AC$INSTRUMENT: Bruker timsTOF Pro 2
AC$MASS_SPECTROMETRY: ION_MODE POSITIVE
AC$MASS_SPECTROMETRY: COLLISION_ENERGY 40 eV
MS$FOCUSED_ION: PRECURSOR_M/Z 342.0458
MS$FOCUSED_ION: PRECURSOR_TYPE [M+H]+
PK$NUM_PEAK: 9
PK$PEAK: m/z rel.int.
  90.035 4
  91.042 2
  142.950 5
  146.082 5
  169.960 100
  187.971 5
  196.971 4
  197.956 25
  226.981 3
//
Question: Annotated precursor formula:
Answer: C13H17BrN3O3+
Question: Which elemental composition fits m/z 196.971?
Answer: C7H6BrN2+
Question: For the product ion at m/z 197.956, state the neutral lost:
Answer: C6H12N2O2
Question: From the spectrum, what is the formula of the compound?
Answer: C13H16BrN3O3
Question: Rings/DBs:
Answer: 7
Question: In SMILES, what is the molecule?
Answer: COCC(=O)NC1CN(C(=O)c2nc(C)ccc2Br)C1
